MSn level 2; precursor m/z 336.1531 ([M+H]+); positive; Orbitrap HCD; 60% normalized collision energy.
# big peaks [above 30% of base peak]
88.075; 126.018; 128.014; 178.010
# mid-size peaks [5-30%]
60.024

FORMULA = C14H20F3N3O3
FRAGMENTS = 178.010 C6H3F3NO2+; 88.075 C4H10NO+
SMILES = Cc1noc(C(F)(F)F)c1C(=O)NCC(C)(C)N1CCOCC1
